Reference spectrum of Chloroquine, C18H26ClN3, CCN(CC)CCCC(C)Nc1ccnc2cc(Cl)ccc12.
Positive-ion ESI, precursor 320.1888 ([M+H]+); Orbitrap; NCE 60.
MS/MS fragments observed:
tall [>30%]: 69.070 [C5H9+] 86.096 [C5H12N+] 179.037 [C9H8ClN2+] 191.037 [C10H8ClN2+] 247.099 [C14H16ClN2+]
medium [5-30%]: 41.039 [C3H5+] 58.065 [C3H8N+] 74.096 [C4H12N+] 98.096 [C6H12N+] 114.128 [C7H16N+] 142.159 [C9H20N+] 156.068 [C10H8N2+] 164.026 [C9H7ClN+] 178.029 [C9H7ClN2+] 205.053 [C11H10ClN2+]
short [<5%]: 72.081 [C4H10N+] 144.068 [C9H8N2+] 155.060 [C10H7N2+] 163.018 [C9H6ClN+] 203.037 [C11H8ClN2+]
